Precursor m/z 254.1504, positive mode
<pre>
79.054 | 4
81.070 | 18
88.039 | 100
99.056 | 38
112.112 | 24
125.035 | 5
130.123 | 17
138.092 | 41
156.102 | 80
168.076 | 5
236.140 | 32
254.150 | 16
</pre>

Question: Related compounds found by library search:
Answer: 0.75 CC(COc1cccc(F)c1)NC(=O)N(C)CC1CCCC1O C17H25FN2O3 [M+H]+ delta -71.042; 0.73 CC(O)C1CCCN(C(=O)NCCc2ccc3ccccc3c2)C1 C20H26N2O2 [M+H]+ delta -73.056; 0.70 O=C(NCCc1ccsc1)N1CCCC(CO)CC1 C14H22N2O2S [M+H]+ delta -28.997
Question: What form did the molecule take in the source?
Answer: [M+H]+
Question: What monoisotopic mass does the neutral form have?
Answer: 253.1426
Question: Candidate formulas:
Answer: C12H19N3O3 (+1.9 ppm), C10H24NO4P (-4.6 ppm), C7H20ClN7O (+5.3 ppm), C10H16FN7 (-7.9 ppm), C12H19F4N (-8.8 ppm); 9 CHNOPSFCl formulas within 10 ppm
Question: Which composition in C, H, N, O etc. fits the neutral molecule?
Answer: C12H19N3O3
Question: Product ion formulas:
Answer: 156.102 C8H14NO2+, 138.092 C8H12NO+, 99.056 C4H7N2O+
Question: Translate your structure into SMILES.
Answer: CN(CC1CCCC1O)C(=O)NCc1ccon1
Question: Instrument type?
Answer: Bruker timsTOF Pro 2
Question: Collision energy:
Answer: 20 eV
Question: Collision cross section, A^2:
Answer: 155.1
